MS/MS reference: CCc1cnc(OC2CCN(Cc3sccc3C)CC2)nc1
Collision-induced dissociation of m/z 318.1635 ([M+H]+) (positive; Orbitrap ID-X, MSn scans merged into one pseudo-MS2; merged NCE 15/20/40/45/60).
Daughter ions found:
- big peaks, over 30%: 111.0262 [C6H7S+]
- mid-size peaks, 5 to 30%: 44.9793, 67.0541 [C5H7+], 194.0997 [C11H16NS+], 205.0793, 235.0901, 248.1215 [C13H18N3S+], 318.1633 [C17H24N3OS+]
